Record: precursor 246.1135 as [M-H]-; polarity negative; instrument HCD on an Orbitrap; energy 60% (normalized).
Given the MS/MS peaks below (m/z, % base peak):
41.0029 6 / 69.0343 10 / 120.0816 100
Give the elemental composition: C14H17NO3. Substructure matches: carboxylic acid; lactam; benzene ring. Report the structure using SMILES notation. Cc1ccc(N2CC(C(=O)O)CCC2=O)cc1C. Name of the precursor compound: 1-(3,4-dimethylphenyl)-6-oxopiperidine-3-carboxylic acid.
